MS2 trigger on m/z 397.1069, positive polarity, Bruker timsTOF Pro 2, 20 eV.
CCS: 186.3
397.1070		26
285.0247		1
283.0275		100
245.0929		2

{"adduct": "[M+H]+", "candidate_formulas": "C12H19Cl2FN8O2 (+1.1 ppm), C20H17ClN4O3 (+1.8 ppm), C10H15ClF2N10O3 (+2.8 ppm); 203 CHNOPSFCl formulas within 10 ppm", "formula": "C20H17ClN4O3", "fragments": "283.0275 C15H8ClN2O2+", "smiles": "CNC(=O)C1CN(C(=O)c2ccccc2-c2nc(-c3cccc(Cl)c3)no2)C1"}
